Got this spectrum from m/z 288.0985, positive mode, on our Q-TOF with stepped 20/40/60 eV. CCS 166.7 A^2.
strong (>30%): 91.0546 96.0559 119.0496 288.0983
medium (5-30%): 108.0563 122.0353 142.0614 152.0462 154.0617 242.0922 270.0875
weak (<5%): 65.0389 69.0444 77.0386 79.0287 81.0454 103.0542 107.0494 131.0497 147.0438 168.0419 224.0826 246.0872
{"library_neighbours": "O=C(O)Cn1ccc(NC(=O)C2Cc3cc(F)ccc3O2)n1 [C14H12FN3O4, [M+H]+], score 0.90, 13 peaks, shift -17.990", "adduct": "[M+H]+", "formula": "C14H13N3O4", "diagnostic_ions": "91.0546 = benzyl/tropylium", "smiles": "O=C(O)Cn1ccc(NC(=O)C2COc3ccccc32)n1"}
